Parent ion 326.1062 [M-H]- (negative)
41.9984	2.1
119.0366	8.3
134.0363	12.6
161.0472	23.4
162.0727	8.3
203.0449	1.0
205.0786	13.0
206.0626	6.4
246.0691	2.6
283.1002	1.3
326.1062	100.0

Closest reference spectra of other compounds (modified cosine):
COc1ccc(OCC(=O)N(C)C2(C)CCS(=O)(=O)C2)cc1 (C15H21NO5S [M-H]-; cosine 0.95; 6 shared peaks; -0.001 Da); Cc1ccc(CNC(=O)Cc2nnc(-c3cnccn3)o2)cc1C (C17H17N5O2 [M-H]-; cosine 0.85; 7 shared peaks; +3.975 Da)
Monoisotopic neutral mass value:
327.1132
Formulas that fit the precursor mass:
C10H19ClF5N3O (-0.6 ppm), C10H22ClN5O3S (+0.9 ppm), C16H14FN5O2 (+1.0 ppm), C15H21NO5S (-1.7 ppm), C19H13N5O (+4.5 ppm); 21 CHNOPSFCl formulas within 5 ppm
Provide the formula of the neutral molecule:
C16H14FN5O2
Which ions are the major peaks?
162.0727 C10H9FN-, 161.0472 C7H5N4O-, 134.0363 C6H4N3O-, 119.0366 C5H3N4-
What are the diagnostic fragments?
41.9984 = cyanate
Propose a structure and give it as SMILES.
CC(NC(=O)Cc1nnc(-c2cnccn2)o1)c1ccc(F)cc1
Proper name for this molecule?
N-[1-(4-FLUOROPHENYL)ETHYL]-2-[5-(PYRAZIN-2-YL)-1,3,4-OXADIAZOL-2-YL]ACETAMIDE
Instrument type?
Orbitrap ID-X
Collision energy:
NCE 20
